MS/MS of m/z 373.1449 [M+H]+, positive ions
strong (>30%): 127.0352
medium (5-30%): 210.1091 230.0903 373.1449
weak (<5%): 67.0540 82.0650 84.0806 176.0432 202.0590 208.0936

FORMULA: C17H17F5N4
SMILES: Fc1ccc(CN2CCC(Nc3ccc(C(F)(F)F)nn3)CC2)cc1F
INSTRUMENT: Orbitrap ID-X
COLLISION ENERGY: merged NCE 20/30/45/60
